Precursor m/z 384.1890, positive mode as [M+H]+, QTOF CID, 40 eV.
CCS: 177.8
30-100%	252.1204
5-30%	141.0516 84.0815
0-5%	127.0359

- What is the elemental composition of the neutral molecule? C22H23F2N3O
- Putative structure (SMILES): Cc1nc2ccccc2n1CC1CCCN1C(=O)CCc1cc(F)ccc1F
- Which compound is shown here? 3-(2,5-difluorophenyl)-1-{2-[(2-methyl-1H-1,3-benzodiazol-1-yl)methyl]pyrrolidin-1-yl}propan-1-one
